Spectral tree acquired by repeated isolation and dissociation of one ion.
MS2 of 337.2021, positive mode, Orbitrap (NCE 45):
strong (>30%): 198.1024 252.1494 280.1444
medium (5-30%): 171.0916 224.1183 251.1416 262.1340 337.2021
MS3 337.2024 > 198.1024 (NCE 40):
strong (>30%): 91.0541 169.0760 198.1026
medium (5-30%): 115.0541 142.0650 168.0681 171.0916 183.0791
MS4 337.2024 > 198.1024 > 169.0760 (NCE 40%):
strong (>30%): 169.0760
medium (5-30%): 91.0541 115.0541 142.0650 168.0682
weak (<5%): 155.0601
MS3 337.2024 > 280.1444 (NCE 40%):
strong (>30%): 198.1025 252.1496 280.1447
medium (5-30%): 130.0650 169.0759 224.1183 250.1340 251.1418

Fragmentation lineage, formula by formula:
C20H25N4O+ -(C8H13NO)-> C12H12N3+ -(CH3N)-> C11H9N2+
C20H25N4O+ -(C3H7N)-> C17H18N3O+
Adduct	[M+H]+
Formula	C20H24N4O
Smiles	Cc1ccccc1-c1ccc(N2CCC(C(=O)NC3CC3)CC2)nn1
